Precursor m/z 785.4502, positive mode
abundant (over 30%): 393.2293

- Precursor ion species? [2M+H]+
- Neutral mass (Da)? 392.2212
- Top-ranked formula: C23H28N4O2
- Determine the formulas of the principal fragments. 393.2293 C23H29N4O2+
- Instrument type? Bruker timsTOF Pro 2
- Collision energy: 20 eV
- Collision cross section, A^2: 291.9
